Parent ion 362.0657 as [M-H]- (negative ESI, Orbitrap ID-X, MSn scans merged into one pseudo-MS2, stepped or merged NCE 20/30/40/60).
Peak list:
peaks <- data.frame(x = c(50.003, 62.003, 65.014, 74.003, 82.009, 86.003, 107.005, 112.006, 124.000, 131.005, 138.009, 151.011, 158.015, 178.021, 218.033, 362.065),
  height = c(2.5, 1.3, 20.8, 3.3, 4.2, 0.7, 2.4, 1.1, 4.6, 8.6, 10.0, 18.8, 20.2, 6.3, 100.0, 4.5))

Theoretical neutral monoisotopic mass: 363.0743. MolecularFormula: C16H9F4N5O. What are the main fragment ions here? 218.033 C8H4F4N3-, 178.021 C8H2F2N3-, 151.011 C7HF2N2-. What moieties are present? amide; nitrile; benzene ring; pyrazole; pyrimidine. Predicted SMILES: N#Cc1ccc(NC(=O)c2cc3nc(C(F)F)cc(C(F)F)n3n2)cc1.
